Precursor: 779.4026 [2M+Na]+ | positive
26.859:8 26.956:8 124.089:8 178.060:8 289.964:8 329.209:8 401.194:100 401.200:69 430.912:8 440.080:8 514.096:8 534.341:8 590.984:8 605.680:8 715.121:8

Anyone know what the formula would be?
C22H26N4O2
Formula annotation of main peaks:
401.194 C22H26N4NaO2+
SMILES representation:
CN1C(=O)CC(C(=O)N2CCC(N(C)c3ccccc3)C2)C1c1cccnc1
Instrument:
Bruker timsTOF Pro 2
CE:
40 eV
Collision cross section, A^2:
279.8
